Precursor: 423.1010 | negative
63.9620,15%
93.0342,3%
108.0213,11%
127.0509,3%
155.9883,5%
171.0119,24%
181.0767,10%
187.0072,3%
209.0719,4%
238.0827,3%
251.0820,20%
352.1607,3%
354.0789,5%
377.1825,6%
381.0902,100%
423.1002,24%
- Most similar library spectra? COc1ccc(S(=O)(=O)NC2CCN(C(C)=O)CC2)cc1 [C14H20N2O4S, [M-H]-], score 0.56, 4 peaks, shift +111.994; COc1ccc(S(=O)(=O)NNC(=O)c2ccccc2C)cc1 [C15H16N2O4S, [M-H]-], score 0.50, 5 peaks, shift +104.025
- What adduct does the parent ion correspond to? [M-H]-
- Neutral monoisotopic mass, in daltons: 424.1093
- Which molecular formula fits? C22H20N2O5S
- Deduce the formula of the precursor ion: C22H19N2O5S-
- What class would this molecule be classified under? Benzenoids > Benzene and substituted derivatives > Sulfanilides
- Elucidated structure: COc1ccc(S(=O)(=O)N(C(C)=O)c2ccccc2C=Cc2cc[n+]([O-])cc2)cc1
- Which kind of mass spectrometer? Orbitrap ID-X
- Which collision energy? merged NCE 15/20/60
